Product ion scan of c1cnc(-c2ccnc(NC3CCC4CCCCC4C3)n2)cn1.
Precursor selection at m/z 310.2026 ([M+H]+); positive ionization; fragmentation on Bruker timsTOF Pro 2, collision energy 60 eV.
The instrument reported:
174.0779 1.00 (C8H8N5+); 133.0639 0.83 (C7H7N3+); 132.0560 0.37 (C7H6N3+); 95.0857 0.36 (C7H11+); 105.0450 0.30 (C6H5N2+); 81.0699 0.28 (C6H9+); 157.0515 0.20 (C8H5N4+); 79.0546 0.16 (C6H7+); 147.0669 0.10
CCS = 183.5
